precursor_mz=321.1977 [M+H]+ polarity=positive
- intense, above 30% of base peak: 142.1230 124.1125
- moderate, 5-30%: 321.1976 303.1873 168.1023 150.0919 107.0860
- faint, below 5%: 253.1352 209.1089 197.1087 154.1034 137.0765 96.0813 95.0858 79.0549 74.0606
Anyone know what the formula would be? C18H25FN2O2. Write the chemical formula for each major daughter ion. 303.1873 C18H24FN2O+, 142.1230 C8H16NO+, 124.1125 C8H14N+. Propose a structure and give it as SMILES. Cc1ccc(F)c(CCNC(=O)N2CCC(O)CC23CCC3)c1. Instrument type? Bruker timsTOF Pro 2. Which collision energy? 20 eV. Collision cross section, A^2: 172.8.
